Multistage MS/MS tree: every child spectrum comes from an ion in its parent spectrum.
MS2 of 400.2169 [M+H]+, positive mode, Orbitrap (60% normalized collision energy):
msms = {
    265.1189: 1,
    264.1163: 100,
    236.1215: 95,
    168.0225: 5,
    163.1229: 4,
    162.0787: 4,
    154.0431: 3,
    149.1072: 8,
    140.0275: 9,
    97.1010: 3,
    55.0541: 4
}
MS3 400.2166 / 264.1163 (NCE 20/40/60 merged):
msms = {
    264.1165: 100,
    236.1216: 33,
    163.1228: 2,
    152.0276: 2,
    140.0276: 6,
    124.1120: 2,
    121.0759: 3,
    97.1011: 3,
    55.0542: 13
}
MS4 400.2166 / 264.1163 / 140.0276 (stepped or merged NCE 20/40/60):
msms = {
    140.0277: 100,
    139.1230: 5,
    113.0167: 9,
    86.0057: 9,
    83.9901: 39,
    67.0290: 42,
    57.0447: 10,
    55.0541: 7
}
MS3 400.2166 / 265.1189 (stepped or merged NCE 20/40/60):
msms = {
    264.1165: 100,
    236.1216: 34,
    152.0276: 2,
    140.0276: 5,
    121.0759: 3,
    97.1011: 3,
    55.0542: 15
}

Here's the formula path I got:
C21H30N5OS+, minus C8H12N2 gives C13H18N3OS+, minus C8H12O gives C5H6N3S+
- Identify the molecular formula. C21H29N5OS
- What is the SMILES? CCC1CCCCN1c1cc(SCC(=O)Nc2ccc(N(C)C)cc2)ncn1
- Assigned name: N-[4-(DIMETHYLAMINO)PHENYL]-2-{[6-(2-ETHYLPIPERIDIN-1-YL)PYRIMIDIN-4-YL]SULFANYL}ACETAMIDE
